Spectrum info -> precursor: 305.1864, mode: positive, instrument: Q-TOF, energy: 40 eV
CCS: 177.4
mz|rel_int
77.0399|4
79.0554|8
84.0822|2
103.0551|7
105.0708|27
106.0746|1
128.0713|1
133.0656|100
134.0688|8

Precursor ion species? [M+H]+
Candidate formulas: C17H24N2O3 (+1.4 ppm), C15H29O4P (-4.0 ppm), C11H25N6O2P (+4.8 ppm), C12H24F4N2O2 (+5.7 ppm), C14H28N2O3S (-9.7 ppm); 15 CHNOPSFCl formulas within 10 ppm
MolecularFormula: C17H24N2O3
What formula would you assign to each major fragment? 133.0656 C9H9O+, 105.0708 C8H9+, 103.0551 C8H7+, 79.0554 C6H7+, 77.0399 C6H5+
Characteristic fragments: 77.0399 = phenyl
Top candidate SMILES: CCOC(=O)N1CCC(NC(=O)c2ccc(CC)cc2)CC1
